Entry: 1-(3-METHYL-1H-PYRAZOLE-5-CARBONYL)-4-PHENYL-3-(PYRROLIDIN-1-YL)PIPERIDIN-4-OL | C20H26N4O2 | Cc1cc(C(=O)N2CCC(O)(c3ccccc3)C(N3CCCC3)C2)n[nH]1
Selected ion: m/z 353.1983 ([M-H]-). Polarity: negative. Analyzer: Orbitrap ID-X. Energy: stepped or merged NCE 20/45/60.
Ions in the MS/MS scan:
41.9979 | 44 CNO-
81.0450 | 22
124.0506 | 100
353.1964 | 96
